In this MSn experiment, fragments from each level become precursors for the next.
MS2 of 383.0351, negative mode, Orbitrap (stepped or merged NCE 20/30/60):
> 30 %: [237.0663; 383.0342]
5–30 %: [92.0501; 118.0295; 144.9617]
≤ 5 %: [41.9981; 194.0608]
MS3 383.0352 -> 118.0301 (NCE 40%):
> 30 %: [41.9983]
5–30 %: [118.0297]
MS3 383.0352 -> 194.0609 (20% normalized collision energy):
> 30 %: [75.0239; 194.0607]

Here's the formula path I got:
C20H13Cl2N2O2- -(C13H9Cl2NO)-> C7H4NO-
C20H13Cl2N2O2- -(C7H5Cl2NO)-> C13H8NO-
{"adduct": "[M-H]-", "formula": "C20H14Cl2N2O2", "smiles": "O=C(Nc1ccccc1)c1ccc(NC(=O)c2ccc(Cl)cc2Cl)cc1"}
